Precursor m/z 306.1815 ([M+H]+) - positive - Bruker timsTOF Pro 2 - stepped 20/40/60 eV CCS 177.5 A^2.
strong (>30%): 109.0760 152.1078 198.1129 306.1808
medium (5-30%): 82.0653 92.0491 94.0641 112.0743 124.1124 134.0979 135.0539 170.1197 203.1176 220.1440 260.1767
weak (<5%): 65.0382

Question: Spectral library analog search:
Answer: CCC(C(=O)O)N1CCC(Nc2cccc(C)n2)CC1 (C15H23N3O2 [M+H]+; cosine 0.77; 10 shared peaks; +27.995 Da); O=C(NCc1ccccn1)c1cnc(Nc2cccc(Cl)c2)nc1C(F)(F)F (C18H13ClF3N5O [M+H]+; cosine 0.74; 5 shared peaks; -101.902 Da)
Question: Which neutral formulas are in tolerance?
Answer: C16H23N3O3 (+0.9 ppm), C13H24FN3O4 (-2.8 ppm), C14H20FN7 (-7.2 ppm); 15 CHNOPSFCl formulas within 10 ppm
Question: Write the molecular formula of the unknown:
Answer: C16H23N3O3
Question: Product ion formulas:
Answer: 198.1129 C10H16NO3+; 152.1078 C9H14NO+; 109.0760 C6H9N2+
Question: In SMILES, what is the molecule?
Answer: C(=O)(O)C(CC)N1CCC(C(=O)Nc2ccc(C)cn2)CC1
